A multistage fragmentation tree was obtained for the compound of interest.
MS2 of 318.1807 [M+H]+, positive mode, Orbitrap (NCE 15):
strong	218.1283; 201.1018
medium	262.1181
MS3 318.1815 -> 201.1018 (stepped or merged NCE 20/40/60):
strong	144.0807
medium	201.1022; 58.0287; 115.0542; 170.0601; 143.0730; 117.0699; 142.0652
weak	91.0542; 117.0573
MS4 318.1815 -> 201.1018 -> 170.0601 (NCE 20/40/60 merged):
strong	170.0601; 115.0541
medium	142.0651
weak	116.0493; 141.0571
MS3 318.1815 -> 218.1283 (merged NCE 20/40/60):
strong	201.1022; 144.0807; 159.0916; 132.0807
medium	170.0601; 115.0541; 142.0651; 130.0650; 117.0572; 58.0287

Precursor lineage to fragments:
C17H24N3O3+ -(C5H11NO2)-> C12H13N2O+ -(CH5N)-> C11H8NO+
C17H24N3O3+ -(C5H8O2)-> C12H16N3O+
What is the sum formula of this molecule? C17H23N3O3. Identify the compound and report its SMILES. CNC(=O)C(Cc1c[nH]c2ccccc12)NC(=O)OC(C)(C)C.
